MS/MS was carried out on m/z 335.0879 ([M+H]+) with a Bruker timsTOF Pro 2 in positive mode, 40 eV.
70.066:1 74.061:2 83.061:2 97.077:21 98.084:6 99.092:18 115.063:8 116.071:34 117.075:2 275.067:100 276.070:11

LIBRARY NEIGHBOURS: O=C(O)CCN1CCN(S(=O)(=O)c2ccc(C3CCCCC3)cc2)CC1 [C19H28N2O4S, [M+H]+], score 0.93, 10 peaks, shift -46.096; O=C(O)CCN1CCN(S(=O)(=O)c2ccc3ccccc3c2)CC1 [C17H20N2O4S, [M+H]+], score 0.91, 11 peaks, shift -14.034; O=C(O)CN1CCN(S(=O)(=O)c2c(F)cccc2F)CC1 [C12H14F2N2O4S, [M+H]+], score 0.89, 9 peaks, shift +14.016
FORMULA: C13H16F2N2O4S
SMILES: O=C(O)CCN1CCN(S(=O)(=O)c2cc(F)ccc2F)CC1
